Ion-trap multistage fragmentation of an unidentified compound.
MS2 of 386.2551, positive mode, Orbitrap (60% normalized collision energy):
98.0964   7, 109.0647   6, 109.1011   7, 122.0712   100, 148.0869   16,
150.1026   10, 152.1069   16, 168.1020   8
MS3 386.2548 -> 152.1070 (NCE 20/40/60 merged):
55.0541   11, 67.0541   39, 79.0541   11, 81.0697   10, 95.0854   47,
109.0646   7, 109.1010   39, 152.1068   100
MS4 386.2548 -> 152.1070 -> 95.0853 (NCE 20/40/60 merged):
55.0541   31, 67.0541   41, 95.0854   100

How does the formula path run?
C21H32N5O2+ -(C12H18N4O)-> C9H14NO+ -(C2H3NO)-> C7H11+
ADDUCT	[M+H]+
FORMULA	C21H31N5O2
SMILES	C(CCCN1CCN(c2ncccn2)CC1)N1C(=O)CC2(CCCC2)CC1=O
NAME	buspirone
